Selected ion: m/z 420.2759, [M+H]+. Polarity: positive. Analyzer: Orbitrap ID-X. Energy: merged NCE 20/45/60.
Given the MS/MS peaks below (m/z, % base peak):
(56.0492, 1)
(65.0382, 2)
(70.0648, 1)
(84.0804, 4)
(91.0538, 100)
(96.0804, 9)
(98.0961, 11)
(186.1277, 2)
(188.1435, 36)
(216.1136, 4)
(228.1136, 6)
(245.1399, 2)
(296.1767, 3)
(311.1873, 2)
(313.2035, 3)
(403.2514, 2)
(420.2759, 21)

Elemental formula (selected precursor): C25H34N5O+
What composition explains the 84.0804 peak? C5H10N+
Molecular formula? C25H33N5O
Predicted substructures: tertiary amine; urea; benzene ring; piperidine
Connectivity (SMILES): CC1CN(CC2CCN(Cc3ccccc3)CC2)C(=O)N(c2cccc(C(=N)N)c2)C1
